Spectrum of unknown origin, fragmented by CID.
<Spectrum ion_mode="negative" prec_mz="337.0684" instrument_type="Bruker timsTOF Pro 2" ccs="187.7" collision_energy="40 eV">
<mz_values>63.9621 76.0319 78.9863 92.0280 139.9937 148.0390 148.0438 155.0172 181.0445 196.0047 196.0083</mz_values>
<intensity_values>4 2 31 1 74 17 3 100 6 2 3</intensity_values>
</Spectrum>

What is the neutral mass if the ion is [M-H]-? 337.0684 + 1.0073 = 338.0757 Da.
Filtering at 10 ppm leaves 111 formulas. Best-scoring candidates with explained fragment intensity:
C11H14F3N4O3P +0.3 ppm, 98%
C15H18N2O3S2 -0.6 ppm, 99%
C13H18ClF2N2O2P -1.7 ppm, 99%
C9H19N6O2PS2 +2.4 ppm, 100%
C12H16F2N2O5S +2.6 ppm, 100%
Tie-break: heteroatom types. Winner C15H18N2O3S2 (-0.6 ppm, RDBE 8); runner-up C9H19N6O2PS2 needs more element kinds.
Fragment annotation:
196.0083 C8H6NO3S-, loss of C7H11NS
181.0445 C8H9N2OS-, loss of C7H8O2S
155.0172 C7H7O2S-, loss of C8H10N2OS
139.9937 C6H4O2S-, loss of C9H13N2OS
78.9863 CH3O2S-, loss of C14H14N2OS
63.9621 O2S-, loss of C15H17N2OS
Pretty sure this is C(Cc1csc(CC)n1)NC(=O)c1ccc(S(C)(=O)=O)cc1 - formula checks out as C15H18N2O3S2.
